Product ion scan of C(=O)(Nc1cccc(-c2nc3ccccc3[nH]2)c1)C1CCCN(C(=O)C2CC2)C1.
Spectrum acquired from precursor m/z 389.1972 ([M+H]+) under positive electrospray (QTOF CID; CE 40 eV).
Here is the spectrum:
- MAJOR: 84.082 112.077 210.103 321.172
- MODERATE: 152.108 180.103 303.161
- MINOR: 222.103 292.145 301.146 389.199
